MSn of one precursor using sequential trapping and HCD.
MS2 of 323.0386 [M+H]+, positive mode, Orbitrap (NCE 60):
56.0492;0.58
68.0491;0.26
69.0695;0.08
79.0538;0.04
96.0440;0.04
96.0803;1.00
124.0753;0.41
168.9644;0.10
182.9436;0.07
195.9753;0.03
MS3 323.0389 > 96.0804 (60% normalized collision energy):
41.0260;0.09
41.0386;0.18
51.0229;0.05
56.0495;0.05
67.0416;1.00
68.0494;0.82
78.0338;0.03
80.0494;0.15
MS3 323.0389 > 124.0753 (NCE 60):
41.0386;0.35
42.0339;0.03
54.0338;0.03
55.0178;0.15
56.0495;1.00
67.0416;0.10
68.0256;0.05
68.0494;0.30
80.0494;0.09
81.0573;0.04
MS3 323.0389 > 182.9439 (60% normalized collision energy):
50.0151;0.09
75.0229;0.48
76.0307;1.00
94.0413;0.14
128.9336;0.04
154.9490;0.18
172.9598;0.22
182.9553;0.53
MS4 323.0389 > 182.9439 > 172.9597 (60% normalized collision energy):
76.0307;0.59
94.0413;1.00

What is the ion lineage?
C14H16BrN2O2+ -(C8H6BrNO2)-> C6H10N+
C14H16BrN2O2+ -(C7H6BrNO)-> C7H10NO+
C14H16BrN2O2+ -(C7H12N2O)-> C7H4BrO+
Q: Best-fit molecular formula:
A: C14H15BrN2O2
Q: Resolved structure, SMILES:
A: O=C(NC1CC(=O)N(C2CC2)C1)c1ccc(Br)cc1
